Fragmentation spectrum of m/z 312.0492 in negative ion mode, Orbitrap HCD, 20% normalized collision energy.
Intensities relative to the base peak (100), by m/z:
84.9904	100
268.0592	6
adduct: [M-H]-
candidate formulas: C14H10F3NO4 (+0.9 ppm), C10H9F2N7OS (+2.4 ppm), C8H14F2N5O2PS (-2.9 ppm); 31 CHNOPSFCl formulas within 5 ppm
formula: C14H10F3NO4
fragments: 268.0592 C13H9F3NO2-; 84.9904 CF3O-
smiles: O=C(O)c1c(-c2ccccc2OC(F)(F)F)noc1C1CC1
